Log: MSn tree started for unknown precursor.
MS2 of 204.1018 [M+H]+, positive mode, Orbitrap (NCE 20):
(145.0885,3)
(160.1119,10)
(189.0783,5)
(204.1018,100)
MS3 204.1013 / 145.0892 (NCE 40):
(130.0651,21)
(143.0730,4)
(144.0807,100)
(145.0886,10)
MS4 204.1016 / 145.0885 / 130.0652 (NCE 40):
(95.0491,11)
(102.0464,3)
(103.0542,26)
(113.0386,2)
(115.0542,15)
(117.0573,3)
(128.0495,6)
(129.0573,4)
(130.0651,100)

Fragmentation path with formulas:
C12H14NO2+, minus C2H3O2 gives C10H11N+, minus CH3 gives C9H8N+
Which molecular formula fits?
C12H13NO2
Translate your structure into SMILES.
CC1=Nc2cccc(C(=O)O)c2C1(C)C
